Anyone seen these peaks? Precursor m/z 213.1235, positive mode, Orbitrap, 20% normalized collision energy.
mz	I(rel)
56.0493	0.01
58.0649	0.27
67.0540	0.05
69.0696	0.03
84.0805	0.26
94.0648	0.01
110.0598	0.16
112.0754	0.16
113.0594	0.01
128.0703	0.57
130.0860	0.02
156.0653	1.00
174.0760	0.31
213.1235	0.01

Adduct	[M+H]+
Formula	C10H16N2O3
Smiles	C1CN(C(=O)NC2CC2)CCC1C(=O)O
